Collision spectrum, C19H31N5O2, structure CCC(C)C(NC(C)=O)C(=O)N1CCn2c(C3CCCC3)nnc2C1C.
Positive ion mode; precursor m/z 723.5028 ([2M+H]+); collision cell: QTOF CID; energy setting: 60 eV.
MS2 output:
abundant (>30%): m/z 362.2560 [C19H32N5O2+]; 207.1609 [C11H19N4+]
less abundant (5-30%): m/z 128.1070 [C7H14NO+]; 199.1438 [C10H19N2O2+]; 86.0966 [C5H12N+]
low abundance (<5%): m/z 320.2456 [C17H30N5O+]
